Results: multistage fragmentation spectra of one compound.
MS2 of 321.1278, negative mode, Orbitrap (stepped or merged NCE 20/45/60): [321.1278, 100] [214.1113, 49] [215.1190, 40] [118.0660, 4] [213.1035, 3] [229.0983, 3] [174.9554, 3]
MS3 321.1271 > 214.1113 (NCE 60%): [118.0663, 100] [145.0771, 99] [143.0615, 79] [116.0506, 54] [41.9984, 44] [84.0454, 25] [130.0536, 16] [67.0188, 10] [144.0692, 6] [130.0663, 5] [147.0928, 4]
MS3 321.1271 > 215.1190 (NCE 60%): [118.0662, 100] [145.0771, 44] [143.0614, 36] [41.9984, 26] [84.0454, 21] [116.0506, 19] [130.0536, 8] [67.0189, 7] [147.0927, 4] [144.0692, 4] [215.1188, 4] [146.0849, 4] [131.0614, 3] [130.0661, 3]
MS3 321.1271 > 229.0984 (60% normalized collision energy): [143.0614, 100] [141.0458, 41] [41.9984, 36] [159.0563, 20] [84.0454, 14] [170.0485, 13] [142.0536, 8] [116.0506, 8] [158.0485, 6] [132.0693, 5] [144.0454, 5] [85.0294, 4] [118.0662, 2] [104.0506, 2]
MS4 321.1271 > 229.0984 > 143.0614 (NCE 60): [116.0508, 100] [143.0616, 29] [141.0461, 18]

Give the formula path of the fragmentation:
C16H21N2O3S- -(C3H7O2S)-> C13H14N2O-
C16H21N2O3S- -(C3H6O2S)-> C13H15N2O-
{"adduct": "[M-H]-", "formula": "C16H22N2O3S", "smiles": "CC(C)S(=O)(=O)Nc1ccc2c(c1)CN(C(=O)C1CC1)CC2"}
